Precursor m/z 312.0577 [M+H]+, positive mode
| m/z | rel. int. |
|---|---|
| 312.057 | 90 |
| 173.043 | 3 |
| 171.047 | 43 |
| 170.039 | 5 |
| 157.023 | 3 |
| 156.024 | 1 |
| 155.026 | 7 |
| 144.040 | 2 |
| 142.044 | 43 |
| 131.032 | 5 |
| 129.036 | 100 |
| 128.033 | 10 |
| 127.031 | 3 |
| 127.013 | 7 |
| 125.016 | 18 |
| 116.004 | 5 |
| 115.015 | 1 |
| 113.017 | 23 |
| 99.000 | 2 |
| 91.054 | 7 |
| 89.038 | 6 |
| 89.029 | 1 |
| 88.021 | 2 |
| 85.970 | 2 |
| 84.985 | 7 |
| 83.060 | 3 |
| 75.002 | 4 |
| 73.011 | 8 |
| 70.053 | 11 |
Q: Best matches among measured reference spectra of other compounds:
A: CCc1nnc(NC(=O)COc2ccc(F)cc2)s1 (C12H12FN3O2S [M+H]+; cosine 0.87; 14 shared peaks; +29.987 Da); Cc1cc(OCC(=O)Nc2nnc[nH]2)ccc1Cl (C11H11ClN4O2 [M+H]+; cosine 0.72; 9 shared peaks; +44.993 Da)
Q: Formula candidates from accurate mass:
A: C13H11ClF5N (+1.3 ppm), C13H14ClN3O2S (+2.9 ppm), C11H10FN5O3S (+5.1 ppm), C7H14F4N3O2PS (+7.6 ppm), C14H9N5O2S (+8.8 ppm); 70 CHNOPSFCl formulas within 10 ppm
Q: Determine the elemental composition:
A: C13H14ClN3O2S
Q: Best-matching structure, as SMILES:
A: CCc1nnc(NC(=O)COc2ccc(Cl)c(C)c2)s1
Q: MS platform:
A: Bruker timsTOF Pro 2
Q: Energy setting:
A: 20/40/60 eV combined
Q: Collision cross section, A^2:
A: 176.8
